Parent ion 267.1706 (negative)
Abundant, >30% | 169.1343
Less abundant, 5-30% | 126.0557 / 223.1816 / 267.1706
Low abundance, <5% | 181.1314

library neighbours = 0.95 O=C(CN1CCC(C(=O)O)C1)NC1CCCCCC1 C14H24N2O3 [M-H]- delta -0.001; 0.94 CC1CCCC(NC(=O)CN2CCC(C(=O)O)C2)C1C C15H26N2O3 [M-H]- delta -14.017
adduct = [M-H]-
neutral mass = 268.1787
formula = C14H24N2O3
precursor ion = C14H23N2O3-
fragments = 223.1816 C13H23N2O-; 169.1343 C9H17N2O-; 126.0557 C6H8NO2-
smiles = CC1CCCCC1NC(=O)CN1CCC(C(=O)O)C1
instrument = Bruker timsTOF Pro 2
collision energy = 40 eV
ccs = 176.5
